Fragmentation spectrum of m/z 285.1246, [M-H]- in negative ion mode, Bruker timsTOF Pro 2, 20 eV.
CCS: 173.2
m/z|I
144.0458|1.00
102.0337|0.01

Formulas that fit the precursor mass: C16H18N2O3 (+0.5 ppm), C9H24ClN4O2P (-2.3 ppm), C10H19N6O2P (+4.1 ppm), C7H23N6O2PS (-7.7 ppm); 32 CHNOPSFCl formulas within 10 ppm
Which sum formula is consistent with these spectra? C16H18N2O3
Exam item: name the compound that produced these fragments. 2-methyl-1-[(5-phenyl-1,2-oxazol-3-yl)methyl]pyrrolidine-2-carboxylic acid
Putative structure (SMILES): CC1(C(=O)O)CCCN1Cc1cc(-c2ccccc2)on1
